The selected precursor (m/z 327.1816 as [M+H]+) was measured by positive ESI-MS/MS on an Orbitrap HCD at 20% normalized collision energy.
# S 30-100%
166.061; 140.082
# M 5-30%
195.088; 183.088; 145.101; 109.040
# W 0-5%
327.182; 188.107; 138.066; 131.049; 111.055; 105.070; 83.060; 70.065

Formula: C18H22N4O2
Smiles: CC1(C)CN(C(=O)NCc2nc(C3CC3)no2)C1c1ccccc1
